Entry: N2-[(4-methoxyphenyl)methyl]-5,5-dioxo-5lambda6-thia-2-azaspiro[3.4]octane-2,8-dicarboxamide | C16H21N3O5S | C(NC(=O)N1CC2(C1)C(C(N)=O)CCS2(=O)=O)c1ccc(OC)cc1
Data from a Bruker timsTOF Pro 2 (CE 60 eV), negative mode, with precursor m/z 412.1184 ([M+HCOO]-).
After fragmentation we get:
63.9613 / 24.0 [O2S-] | 64.9689 / 21.4 [HO2S-] | 90.9853 / 100.0 [C2H3O2S-] | 96.0818 / 7.2 [C6H10N-] | 110.0599 / 7.5 [C6H8NO-] | 111.0562 / 9.5 [C5H7N2O-] | 122.0606 / 6.8 [C7H8NO-] | 135.0565 / 9.2 [C7H7N2O-] | 139.0876 / 13.9 [C7H11N2O-] | 153.0661 / 5.7 [C7H9N2O2-] | 160.0438 / 39.1 [C6H10NO2S-] | 203.0497 / 34.9 [C7H11N2O3S-]
Ion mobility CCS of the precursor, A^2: 202.2
